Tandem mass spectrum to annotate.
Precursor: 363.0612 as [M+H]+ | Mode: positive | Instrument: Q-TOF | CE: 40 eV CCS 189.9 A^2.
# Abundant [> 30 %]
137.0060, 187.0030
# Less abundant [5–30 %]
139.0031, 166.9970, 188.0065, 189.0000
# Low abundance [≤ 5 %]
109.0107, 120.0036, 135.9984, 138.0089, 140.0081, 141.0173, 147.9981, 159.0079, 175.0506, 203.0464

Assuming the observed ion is [M+H]+, M is 363.0612 - 1.0073 = 362.0539 Da.
Elemental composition C17H12F2N2O3S (+0.7 ppm, RDBE 12), picked from 158 formulas within 10 ppm.
Explaining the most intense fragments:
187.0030 C8H5F2OS+, loss of C9H8N2O2
175.0506 C9H7N2O2+, loss of C8H6F2OS
147.9981 C8H4OS+, loss of C9H9F2N2O2
137.0060 C7H5OS+, loss of C10H8F2N2O2
Observed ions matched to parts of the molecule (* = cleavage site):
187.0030 *C(=O)c1ccc(SC(F)F)cc1
175.0506 *Nc1ccc2c(c1)C(=O)N(C)C2=O
137.0060 *Sc1ccc(C(*)=O)cc1
The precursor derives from 4-[(difluoromethyl)sulfanyl]-N-(2-methyl-1,3-dioxo-2,3-dihydro-1H-isoindol-5-yl)benzamide (C17H12F2N2O3S), SMILES CN1C(=O)c2ccc(NC(=O)c3ccc(SC(F)F)cc3)cc2C1=O.
